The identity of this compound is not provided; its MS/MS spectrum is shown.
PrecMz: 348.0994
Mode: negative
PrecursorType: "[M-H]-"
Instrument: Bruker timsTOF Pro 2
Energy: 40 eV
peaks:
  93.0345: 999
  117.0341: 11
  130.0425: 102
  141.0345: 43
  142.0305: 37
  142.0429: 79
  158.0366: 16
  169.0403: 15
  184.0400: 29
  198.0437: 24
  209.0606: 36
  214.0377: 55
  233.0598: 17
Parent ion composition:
C19H14N3O4-
Empirical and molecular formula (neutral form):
C19H15N3O4
What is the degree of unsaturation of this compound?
14
What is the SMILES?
Cc1nonc1NC(=O)c1oc2ccccc2c1COc1ccccc1
